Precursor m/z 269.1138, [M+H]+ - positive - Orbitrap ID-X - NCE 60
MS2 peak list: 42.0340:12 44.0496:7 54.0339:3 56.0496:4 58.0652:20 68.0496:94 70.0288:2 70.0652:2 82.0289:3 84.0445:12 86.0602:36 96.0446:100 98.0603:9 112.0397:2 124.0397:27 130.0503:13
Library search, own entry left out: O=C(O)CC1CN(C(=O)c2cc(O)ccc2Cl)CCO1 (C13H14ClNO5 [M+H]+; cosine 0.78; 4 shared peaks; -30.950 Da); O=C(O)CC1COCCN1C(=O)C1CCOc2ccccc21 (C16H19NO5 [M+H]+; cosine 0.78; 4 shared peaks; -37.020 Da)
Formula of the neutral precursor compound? C12H16N2O5
Assign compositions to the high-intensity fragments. 96.0446 C5H6NO+, 86.0602 C4H8NO+, 68.0496 C4H6N+
Resolved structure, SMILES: Cc1nc(C)c(C(=O)N2CCOCC2CC(=O)O)o1
